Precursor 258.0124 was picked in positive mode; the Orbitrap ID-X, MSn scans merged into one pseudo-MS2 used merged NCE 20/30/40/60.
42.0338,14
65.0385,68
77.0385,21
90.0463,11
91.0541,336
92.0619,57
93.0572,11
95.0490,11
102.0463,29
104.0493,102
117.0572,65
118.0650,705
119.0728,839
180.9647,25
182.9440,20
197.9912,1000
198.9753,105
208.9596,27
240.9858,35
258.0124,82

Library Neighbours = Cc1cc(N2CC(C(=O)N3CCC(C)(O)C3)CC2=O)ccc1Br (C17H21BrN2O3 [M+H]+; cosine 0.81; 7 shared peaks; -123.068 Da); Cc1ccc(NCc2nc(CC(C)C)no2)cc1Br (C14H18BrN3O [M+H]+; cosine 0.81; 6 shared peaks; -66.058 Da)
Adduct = [M+H]+
Formula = C10H12BrNO2
Fragments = 197.9912 C8H9BrN+, 119.0728 C8H9N+, 118.0650 C8H8N+
Smiles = COC(=O)C(N)Cc1ccc(Br)cc1
